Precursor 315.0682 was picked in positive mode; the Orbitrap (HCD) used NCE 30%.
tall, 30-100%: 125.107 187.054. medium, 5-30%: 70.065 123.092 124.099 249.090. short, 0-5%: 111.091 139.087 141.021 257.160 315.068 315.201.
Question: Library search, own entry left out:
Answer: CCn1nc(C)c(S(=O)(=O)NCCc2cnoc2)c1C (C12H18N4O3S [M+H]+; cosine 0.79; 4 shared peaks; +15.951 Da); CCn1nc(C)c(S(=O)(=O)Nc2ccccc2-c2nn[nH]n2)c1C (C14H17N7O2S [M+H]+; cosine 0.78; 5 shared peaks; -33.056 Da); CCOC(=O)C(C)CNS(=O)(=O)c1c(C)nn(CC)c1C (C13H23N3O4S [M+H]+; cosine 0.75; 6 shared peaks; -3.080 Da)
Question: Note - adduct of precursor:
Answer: [M+H]+
Question: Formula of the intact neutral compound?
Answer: C12H15ClN4O2S
Question: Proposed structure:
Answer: CCn1nc(C)c(S(=O)(=O)Nc2ncccc2Cl)c1C
